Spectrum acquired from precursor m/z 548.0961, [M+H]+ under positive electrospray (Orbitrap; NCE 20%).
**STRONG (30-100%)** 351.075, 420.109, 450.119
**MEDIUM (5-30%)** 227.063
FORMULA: C23H20F2N5O5PS
CLASS: Benzene and substituted derivatives / Phenylpropanes
GROUPS: nitrile; phosphate; benzene ring; thiazole; aryl fluoride
SMILES: CC(c1nc(-c2ccc(C#N)cc2)cs1)C(Cn1cncn1)(OCOP(=O)(O)O)c1ccc(F)cc1F
NAME: Fosravuconazole
